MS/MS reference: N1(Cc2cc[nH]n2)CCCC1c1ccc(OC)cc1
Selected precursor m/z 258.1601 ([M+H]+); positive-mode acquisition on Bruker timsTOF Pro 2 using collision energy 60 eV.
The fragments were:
           Mass  norm. int. [%]
-------------------------------
         77.040              50
         78.047              24
         81.046              42
         91.055             100
        103.055              83
        105.071              14
        115.055              35
        116.062              20
        117.070              25
        121.066              88
        127.055              29
        128.063              52
        129.070              27
        131.050              76
        145.066              19
        146.073              27
CCS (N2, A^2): 160.0
